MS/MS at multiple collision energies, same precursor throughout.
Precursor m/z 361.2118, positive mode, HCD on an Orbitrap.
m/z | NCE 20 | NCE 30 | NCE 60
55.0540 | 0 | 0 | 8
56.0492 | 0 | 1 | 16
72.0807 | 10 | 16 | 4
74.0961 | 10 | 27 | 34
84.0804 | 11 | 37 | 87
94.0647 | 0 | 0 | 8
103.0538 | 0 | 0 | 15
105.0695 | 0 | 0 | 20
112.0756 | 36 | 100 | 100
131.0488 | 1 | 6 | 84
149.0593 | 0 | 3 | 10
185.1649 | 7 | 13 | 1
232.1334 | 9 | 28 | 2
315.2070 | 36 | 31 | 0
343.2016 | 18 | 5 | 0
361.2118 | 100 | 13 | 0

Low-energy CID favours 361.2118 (C20H29N2O4+), whereas high-energy CID favours 112.0756 (C6H10NO+).
- Ionized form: [M+H]+
- State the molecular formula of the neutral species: C20H28N2O4
- Which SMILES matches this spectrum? c1(C(=O)O)ccc(CCC(=O)N2CCC(C(=O)N(C)C(C)C)CC2)cc1
